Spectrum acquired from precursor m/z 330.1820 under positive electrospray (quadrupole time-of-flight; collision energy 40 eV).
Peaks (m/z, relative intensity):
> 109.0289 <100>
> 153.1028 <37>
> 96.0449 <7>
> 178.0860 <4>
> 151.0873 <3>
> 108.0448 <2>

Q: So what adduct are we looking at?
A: [M+H]+
Q: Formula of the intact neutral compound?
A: C18H23N3O3
Q: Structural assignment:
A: Cc1ccoc1C(=O)N1CCC(Oc2ccnc(CN(C)C)c2)C1
